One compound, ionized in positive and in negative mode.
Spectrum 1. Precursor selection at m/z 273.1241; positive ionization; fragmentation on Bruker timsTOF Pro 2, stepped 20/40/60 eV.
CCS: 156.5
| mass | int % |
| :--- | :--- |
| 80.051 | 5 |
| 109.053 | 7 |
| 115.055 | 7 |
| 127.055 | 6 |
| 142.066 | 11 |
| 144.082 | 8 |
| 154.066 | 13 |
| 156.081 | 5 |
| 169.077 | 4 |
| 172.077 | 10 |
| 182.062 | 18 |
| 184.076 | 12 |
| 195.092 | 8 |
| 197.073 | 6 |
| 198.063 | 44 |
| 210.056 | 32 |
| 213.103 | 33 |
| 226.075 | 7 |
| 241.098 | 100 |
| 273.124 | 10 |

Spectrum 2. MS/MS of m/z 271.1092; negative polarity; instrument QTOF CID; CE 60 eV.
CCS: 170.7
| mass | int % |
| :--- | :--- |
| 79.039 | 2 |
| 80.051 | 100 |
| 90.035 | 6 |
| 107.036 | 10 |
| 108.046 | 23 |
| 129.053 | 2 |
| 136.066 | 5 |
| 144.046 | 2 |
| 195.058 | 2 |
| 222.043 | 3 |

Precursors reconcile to 272.1168 from 273.1241 as [M+H]+, 272.1165 from 271.1092 as [M-H]-.
Candidate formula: C15H16N2O3. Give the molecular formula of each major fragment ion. from the [M+H]+ precursor, 241.098 C14H13N2O2+; 226.075 C13H10N2O2+; 213.103 C13H13N2O+; 210.056 C13H8NO2+; 195.092 C13H11N2+. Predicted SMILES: COCc1cccc(NC(=O)c2ccn(C)c(=O)c2)c1.
